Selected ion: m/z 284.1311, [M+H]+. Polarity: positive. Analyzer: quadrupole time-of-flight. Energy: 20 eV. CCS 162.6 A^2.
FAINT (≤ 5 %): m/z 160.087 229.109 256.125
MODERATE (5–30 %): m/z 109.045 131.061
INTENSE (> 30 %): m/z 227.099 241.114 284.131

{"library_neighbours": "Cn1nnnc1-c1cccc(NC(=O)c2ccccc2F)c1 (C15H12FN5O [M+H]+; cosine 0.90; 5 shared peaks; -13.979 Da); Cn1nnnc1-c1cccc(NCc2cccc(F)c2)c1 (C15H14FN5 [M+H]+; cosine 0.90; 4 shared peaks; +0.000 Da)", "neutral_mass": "283.1233", "formula": "C15H14FN5", "precursor_ion": "C15H15FN5+", "smiles": "Cn1nnnc1-c1cccc(NCc2ccccc2F)c1", "name": "N-[(2-fluorophenyl)methyl]-3-(1-methyl-1H-1,2,3,4-tetrazol-5-yl)aniline"}
